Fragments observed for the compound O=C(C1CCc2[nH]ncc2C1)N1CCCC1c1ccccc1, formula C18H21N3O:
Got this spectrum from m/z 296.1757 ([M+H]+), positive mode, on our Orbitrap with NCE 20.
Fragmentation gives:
70.0648/3 121.0757/13 131.0852/5 148.1117/30 149.0706/4 296.1761/100
